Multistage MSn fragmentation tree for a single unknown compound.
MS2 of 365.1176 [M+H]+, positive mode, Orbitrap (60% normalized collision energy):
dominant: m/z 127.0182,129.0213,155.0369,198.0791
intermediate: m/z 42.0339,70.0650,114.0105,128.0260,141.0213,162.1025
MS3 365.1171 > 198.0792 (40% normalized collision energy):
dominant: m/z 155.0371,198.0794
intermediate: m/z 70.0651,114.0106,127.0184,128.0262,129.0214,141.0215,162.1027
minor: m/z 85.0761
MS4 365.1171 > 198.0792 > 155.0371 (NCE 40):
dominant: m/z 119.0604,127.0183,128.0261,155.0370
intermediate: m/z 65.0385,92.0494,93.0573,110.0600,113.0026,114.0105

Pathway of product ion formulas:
C17H19ClFN4O2+ -(C8H6FNO2)-> C9H13ClN3+ -(C2H5N)-> C7H8ClN2+
{"formula": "C17H18ClFN4O2", "smiles": "COc1ccc(NC(=O)N2CCN(c3ccncc3Cl)CC2)cc1F"}
